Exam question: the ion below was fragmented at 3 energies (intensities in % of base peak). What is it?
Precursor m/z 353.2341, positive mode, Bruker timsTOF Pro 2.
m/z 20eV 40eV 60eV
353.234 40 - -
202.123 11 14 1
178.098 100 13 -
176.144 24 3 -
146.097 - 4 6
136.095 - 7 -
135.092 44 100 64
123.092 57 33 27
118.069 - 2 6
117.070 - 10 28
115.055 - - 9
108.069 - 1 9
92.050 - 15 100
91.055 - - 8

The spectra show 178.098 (C9H12N3O+) as the strongest signal at low energy, with 92.050 (C6H6N+) taking its place at high energy.
Ion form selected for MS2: [M+H]+. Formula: C21H28N4O. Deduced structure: CN(C)c1ncccc1CNC(=O)N1CCc2ccccc2C(C)(C)C1. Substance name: N-{[2-(dimethylamino)pyridin-3-yl]methyl}-1,1-dimethyl-2,3,4,5-tetrahydro-1H-3-benzazepine-3-carboxamide.
